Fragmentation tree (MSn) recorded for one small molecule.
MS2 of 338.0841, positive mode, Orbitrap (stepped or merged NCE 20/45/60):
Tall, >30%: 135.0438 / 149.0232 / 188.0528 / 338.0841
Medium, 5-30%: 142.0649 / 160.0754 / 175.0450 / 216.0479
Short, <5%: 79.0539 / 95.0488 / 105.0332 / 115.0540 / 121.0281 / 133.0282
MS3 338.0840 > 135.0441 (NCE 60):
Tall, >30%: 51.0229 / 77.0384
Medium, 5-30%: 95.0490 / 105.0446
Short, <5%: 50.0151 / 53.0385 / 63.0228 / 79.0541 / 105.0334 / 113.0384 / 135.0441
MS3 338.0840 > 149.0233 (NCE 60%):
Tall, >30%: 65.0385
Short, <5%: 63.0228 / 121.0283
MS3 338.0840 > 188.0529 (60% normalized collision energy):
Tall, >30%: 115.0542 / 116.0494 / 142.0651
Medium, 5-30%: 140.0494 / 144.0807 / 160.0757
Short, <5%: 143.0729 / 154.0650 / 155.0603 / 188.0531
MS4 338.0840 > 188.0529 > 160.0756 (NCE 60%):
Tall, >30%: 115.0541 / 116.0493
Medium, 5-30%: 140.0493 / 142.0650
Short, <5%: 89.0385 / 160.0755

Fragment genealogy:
C19H16NO3S+ -(C11H9NOS)-> C8H7O2+
C19H16NO3S+ -(C11H11NS)-> C8H5O3+
C19H16NO3S+ -(C8H6O3)-> C11H10NS+
1. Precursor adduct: [M+H]+
2. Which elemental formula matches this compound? C19H15NO3S
3. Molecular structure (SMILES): Cc1cc(SCC(=O)c2ccc3c(c2)OCO3)nc2ccccc12
